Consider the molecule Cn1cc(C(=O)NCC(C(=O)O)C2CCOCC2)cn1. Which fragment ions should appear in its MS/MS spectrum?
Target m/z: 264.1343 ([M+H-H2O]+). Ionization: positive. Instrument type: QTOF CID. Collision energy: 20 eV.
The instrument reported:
above 30% of base peak | 109.0395
5-30% | 126.0639,95.0499,139.0763,95.0461,149.1075
